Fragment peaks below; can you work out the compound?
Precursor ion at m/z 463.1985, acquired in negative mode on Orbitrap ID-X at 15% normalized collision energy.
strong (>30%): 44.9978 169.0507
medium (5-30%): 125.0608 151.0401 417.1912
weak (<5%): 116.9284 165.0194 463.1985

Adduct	[M+HCOO]-
Formula	C23H30O7
Groups	ester, lactone, ketone, alcohol
Smiles	CC(O)C(=O)C=CC=CC(=O)OC1C=C2COC(=O)C2(O)C2(C)CCCC(C)(C)C12
Name	(E,E)-6-carbonyl-7-hydroxy-2,4-octadienoic acid 6-strobilactone-B ester
